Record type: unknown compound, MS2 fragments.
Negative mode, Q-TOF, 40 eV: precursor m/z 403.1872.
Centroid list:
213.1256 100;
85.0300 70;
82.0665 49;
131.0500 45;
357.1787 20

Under [M+HCOO]-, neutral M equals 403.1872 - 44.9982 = 358.1890 Da.
Formula: C20H26N2O4, -0.7 ppm, RDBE 9 (one of 54 candidates at 10 ppm).
MS2 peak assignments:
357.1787 C20H25N2O4-, loss of formic acid from the adduct (CH2O2)
213.1256 C10H17N2O3-, loss of C11H10O3
131.0500 C9H7O-, loss of C12H20N2O5
85.0300 C4H5O2-, loss of C17H22N2O4
82.0665 C5H8N-, loss of C16H19NO6
Bond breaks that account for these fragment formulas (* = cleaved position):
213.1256 *NC(=O)N1CC(C)(C)OC2(CCOC2)C1
131.0500 *c1c(C)oc2ccccc12
85.0300 *OC1(*)CCOC1
The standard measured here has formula C20H26N2O4 and structure Cc1oc2ccccc2c1CNC(=O)N1CC(C)(C)OC2(CCOC2)C1.
Heads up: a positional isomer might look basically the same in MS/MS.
